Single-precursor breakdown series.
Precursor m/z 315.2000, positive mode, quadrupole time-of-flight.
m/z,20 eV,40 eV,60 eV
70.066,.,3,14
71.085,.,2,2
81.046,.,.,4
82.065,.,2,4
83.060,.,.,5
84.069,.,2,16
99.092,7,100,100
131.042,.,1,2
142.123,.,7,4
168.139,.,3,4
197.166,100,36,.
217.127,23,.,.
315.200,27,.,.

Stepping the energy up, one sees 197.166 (C11H21N2O+) lose its lead to 99.092 (C5H11N2+).
Which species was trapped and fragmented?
[M+H]+
Candidate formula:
C15H24F2N4O
Putative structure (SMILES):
CCC(C)CC(=O)N1CCN(Cc2nccn2C(F)F)CC1
